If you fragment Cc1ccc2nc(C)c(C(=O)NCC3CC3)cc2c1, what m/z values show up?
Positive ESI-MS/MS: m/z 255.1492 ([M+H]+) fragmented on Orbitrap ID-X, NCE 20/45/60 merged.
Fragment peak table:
m/z | abundance
---: | ---:
55.054 | 2
128.062 | 6
129.070 | 26
141.057 | 9
156.081 | 66
157.089 | 5
158.096 | 5
184.076 | 31
186.091 | 10
201.102 | 2
255.149 | 100
